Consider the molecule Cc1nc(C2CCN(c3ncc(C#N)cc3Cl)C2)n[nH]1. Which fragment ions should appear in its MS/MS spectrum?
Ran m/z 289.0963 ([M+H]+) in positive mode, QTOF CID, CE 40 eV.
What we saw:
faint (≤ 5 %): 103.030	130.040	139.006	192.032 | moderate (5–30 %): 136.087	136.991 | intense (> 30 %): 124.087	166.017
